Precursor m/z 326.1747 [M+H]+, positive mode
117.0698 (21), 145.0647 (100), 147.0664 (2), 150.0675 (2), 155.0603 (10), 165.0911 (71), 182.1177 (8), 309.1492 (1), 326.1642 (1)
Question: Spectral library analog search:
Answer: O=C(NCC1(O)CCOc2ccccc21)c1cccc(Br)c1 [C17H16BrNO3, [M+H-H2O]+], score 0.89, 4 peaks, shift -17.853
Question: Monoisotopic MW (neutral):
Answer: 325.1678
Question: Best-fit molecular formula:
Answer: C20H23NO3
Question: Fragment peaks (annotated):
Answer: 182.1177 C10H16NO2+, 165.0911 C10H13O2+, 145.0647 C10H9O+, 117.0698 C9H9+
Question: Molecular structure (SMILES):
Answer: COc1ccc(CCNC(=O)C2CC2c2ccccc2)cc1OC
Question: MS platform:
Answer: Orbitrap ID-X
Question: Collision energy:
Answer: NCE 30%
